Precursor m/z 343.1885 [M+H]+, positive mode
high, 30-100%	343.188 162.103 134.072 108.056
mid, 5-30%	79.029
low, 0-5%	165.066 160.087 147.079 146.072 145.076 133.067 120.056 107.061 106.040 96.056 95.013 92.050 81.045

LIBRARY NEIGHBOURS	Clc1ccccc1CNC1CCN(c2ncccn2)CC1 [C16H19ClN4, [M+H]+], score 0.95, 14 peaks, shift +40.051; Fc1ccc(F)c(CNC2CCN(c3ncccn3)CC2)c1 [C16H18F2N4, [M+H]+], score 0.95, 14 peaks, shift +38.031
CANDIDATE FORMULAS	C9H24ClFN10O (+1.5 ppm), C17H22N6O2 (+2.3 ppm), C12H23ClN10 (+4.8 ppm), C14H28F2N2O3S (+6.9 ppm), C18H31O2PS (+8.7 ppm); 46 CHNOPSFCl formulas within 10 ppm
FORMULA	C17H22N6O2
FRAGMENTS	162.103 C9H12N3+; 134.072 C7H8N3+; 108.056 C5H6N3+
GROUPS	amide; piperidine; pyrimidine
SMILES	CCCn1nc(C(=O)NC2CCN(c3ncccn3)CC2)ccc1=O
INSTRUMENT	Bruker timsTOF Pro 2
COLLISION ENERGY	stepped 20/40/60 eV
CCS	189.1
